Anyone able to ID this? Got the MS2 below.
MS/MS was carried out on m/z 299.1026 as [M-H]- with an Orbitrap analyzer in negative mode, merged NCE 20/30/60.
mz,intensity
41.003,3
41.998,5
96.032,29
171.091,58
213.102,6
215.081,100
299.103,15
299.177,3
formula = C16H16N2O4
smiles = CC(=NNC(=O)c1cccc(C)c1)c1c(O)cc(C)oc1=O
name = N'-[(1E)-1-(4-hydroxy-6-methyl-2-oxo-2H-pyran-3-yl)ethylidene]-3-methylbenzohydrazide
